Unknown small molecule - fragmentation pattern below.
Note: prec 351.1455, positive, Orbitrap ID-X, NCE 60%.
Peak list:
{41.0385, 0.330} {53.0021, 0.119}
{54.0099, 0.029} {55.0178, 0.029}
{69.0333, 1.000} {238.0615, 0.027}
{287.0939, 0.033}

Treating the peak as [M+H]+ leaves a neutral of 351.1455 - 1.0073 = 350.1382 Da.
Mass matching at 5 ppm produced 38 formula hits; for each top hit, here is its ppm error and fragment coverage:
C19H18N4O3 +1.0 ppm, 100%
C12H18N10OS -1.0 ppm, 100%
C13H24Cl2N6O -1.8 ppm, 100%
C11H22N6O5S +2.8 ppm, 100%
Fragment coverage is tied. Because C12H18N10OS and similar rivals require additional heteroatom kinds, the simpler C19H18N4O3 is chosen (+1.0 ppm; RDBE 13).
Candidate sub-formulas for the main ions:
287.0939 C17H11N4O+, loss of C2H8O2
69.0333 C4H5O+, loss of C15H14N4O2
53.0021 C3HO+, loss of C16H18N4O2
41.0385 C3H5+, loss of C16H14N4O3
Cleavage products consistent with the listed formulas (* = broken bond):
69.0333 *C(=O)C(=C)C
53.0021 *C(=C)C(*)=O
Compound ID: JAK3-IN-6; molecular formula C19H18N4O3; SMILES C(=C)(C)C(=O)Nc1cccc(-c2ncnc3[nH]cc(C(=O)OCC)c23)c1
